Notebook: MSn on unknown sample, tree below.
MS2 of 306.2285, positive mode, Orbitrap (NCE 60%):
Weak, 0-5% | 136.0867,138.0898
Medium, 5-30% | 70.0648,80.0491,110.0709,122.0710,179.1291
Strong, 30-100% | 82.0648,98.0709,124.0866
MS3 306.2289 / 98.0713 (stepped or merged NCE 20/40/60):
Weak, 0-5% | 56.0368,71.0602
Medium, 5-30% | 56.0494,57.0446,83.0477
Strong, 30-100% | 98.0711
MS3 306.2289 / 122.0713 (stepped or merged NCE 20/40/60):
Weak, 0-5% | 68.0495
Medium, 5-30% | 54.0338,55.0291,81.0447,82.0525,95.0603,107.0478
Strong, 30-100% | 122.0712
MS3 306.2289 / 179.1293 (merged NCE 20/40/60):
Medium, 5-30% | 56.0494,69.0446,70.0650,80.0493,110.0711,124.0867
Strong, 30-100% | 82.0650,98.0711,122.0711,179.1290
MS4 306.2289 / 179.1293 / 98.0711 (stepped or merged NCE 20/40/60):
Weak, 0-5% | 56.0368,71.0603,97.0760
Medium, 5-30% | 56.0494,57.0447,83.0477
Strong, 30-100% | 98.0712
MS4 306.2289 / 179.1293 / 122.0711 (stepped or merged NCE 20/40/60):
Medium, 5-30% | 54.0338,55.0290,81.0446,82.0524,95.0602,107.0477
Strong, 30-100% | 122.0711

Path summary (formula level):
C16H28N5O+, minus C12H20N2O gives C4H8N3+
C16H28N5O+, minus C10H20N2O gives C6H8N3+
C16H28N5O+, minus C7H13NO gives C9H15N4+, minus C5H7N gives C4H8N3+
C16H28N5O+, minus C7H13NO gives C9H15N4+, minus C3H7N gives C6H8N3+
- What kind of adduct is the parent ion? [M+H]+
- What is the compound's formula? C16H27N5O
- 2D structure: C1CN(c2nccn2C)CCN1CC(=O)NC1CCCCC1
